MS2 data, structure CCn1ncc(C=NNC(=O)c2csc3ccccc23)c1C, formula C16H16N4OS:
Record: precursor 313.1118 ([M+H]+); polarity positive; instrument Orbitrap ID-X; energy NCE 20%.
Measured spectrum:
- 313.1120 <100>
- 228.0589 <4>
- 179.0928 <7>
- 178.0323 <4>
- 161.0055 <55>
- 136.0868 <39>
- 111.0915 <6>
